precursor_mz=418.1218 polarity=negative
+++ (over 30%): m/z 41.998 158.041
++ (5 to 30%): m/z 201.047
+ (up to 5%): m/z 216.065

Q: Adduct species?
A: [M-H]-
Q: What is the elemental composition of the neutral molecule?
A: C20H19F2N3O5
Q: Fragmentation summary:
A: 41.998 CNO-
Q: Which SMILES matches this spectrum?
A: O=C1CC(NC(=O)Nc2ccc(OC(F)F)cc2)CN1c1ccc2c(c1)OCCO2
Q: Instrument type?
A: Orbitrap ID-X
Q: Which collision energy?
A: NCE 20%
